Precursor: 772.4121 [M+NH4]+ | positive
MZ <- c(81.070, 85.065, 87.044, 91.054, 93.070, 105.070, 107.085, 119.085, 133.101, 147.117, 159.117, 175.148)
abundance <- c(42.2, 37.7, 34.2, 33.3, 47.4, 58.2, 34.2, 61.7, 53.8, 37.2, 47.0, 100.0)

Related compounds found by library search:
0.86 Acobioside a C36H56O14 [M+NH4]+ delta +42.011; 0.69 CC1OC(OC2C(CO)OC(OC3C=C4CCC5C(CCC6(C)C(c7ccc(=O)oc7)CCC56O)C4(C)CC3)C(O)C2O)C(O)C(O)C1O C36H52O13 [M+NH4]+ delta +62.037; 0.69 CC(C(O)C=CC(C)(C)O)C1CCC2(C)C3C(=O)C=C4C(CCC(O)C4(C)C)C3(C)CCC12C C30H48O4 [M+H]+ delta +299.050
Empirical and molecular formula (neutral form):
C38H58O15
Main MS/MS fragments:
175.148 C13H19+, 119.085 C9H11+, 105.070 C8H9+
How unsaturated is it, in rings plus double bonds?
10
Predicted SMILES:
COC1C(O)C(C)OC(OC2C(CO)OC(OC3CC4CCC5C(CCC6(C)C(C7=CC(=O)OC7)CCC56O)C4(C)C(OC(C)=O)C3)C(O)C2O)C1O
Instrument:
Orbitrap ID-X
Which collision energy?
60% (normalized)
